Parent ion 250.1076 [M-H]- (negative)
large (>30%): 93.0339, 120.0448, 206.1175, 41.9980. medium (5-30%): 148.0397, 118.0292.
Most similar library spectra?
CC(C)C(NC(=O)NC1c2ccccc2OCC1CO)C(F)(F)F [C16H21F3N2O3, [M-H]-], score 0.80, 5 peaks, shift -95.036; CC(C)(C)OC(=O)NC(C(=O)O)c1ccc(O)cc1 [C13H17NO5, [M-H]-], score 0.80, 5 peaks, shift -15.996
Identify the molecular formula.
C13H17NO4
For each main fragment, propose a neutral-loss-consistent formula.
206.1175 C12H16NO2-, 120.0448 C7H6NO-, 93.0339 C6H5O-
What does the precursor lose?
CO2 (carbon dioxide) to 206.1175
Any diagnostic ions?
41.9980 = cyanate
Substructures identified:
carboxylic acid; amide; phenol; benzene ring
Proposed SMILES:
CC(C)(C)C(=O)NC(C(=O)O)c1ccc(O)cc1
Which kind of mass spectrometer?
Orbitrap ID-X
Collision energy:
NCE 60%
